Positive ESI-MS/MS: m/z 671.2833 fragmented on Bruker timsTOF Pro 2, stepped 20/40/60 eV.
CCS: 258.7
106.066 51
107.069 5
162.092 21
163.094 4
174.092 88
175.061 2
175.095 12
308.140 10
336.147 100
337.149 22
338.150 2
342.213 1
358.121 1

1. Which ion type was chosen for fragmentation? [2M+H]+
2. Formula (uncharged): C18H17N5O2
3. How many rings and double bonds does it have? 13
4. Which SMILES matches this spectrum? O=C(NCc1ccc(NC(=O)C2CC2)cc1)c1ccc2[nH]nnc2c1
